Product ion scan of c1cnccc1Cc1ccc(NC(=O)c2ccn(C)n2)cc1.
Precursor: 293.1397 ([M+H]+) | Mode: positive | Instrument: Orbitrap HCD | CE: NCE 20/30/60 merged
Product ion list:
weak (below 5%): m/z 54.0339, 167.0731 [C12H9N+], 183.0918 [C12H11N2+]
medium (5-30%): m/z 169.0888 [C12H11N+], 184.0996 [C12H12N2+], 211.0867 [C13H11N2O+]
strong (above 30% of base peak): m/z 109.0395 [C5H5N2O+], 293.1398 [C17H17N4O+]
